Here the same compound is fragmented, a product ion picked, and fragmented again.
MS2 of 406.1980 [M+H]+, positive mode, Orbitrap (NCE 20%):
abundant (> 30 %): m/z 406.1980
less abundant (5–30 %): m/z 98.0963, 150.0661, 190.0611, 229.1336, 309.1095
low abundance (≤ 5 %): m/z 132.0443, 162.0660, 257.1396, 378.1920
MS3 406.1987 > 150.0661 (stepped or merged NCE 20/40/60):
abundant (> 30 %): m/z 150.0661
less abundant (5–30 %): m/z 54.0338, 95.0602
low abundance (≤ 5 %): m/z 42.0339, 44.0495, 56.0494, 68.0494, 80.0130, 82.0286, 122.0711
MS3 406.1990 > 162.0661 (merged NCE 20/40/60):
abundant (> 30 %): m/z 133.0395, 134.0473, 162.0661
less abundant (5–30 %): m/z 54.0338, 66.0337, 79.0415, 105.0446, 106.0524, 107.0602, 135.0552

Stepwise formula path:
C21H24N7O2+ -(C14H16N4O)-> C7H8N3O+
C21H24N7O2+ -(C13H16N4O)-> C8H8N3O+
{"formula": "C21H23N7O2", "smiles": "n1(CC(=O)N2CCC(COc3ccc4nc(C)cn4n3)CC2)nnc2ccccc21"}
